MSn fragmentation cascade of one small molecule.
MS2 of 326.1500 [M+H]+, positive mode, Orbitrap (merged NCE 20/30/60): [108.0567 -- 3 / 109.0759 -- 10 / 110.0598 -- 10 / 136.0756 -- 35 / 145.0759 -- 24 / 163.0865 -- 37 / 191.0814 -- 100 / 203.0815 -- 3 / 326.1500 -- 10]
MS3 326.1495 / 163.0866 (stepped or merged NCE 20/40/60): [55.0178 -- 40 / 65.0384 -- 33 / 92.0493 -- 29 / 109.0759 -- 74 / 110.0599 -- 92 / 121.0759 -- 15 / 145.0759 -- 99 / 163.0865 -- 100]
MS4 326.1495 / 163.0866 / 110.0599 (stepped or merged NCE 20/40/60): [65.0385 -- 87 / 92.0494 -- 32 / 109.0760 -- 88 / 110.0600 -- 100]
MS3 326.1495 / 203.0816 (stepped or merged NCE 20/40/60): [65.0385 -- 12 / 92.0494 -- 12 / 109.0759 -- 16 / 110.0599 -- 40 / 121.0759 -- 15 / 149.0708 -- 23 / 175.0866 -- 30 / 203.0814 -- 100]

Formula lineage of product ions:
C18H20N3O3+, minus C9H9NO2 gives C9H11N2O+, minus C3H3N gives C6H8NO+
C18H20N3O3+, minus C7H9NO gives C11H11N2O2+
- Molecular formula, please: C18H19N3O3
- SMILES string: c1cc(OC)ccc1N1CC(C(=O)Nc2cc(C)ccn2)CC1=O
